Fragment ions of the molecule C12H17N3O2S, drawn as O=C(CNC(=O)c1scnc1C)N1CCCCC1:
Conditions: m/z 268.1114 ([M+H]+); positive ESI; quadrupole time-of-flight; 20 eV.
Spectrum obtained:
<peaks>
183.0301:100,
126.0022:89 <C5H4NOS+>,
86.0972:86 <C5H12N+>
</peaks>
CCS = 158.0
